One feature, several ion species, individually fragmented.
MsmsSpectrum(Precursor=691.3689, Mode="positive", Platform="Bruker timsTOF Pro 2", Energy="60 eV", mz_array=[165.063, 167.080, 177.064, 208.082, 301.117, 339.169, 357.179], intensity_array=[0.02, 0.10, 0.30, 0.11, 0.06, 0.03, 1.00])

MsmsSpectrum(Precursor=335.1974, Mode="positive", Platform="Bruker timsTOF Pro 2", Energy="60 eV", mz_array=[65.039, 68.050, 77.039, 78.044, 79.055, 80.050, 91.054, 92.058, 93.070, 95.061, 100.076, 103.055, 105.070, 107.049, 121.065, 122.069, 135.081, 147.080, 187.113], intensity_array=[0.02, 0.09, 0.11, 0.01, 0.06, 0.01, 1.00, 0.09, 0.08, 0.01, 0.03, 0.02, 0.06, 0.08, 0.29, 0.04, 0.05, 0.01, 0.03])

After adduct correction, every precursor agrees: 334.1898 from 691.3689 as [2M+Na]+; 334.1901 from 335.1974 as [M+H]+.
FORMULA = C18H26N2O4
FRAGMENTS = from the [2M+Na]+ precursor, 357.179 C18H26N2NaO4+; 301.117 C14H18N2NaO4+; 177.064 C7H10N2NaO2+; 167.080 C6H12N2NaO2+
SMILES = C(C)(C)(C)c1ccccc1OCC(=O)N1CC(OC)CC1C(N)=O
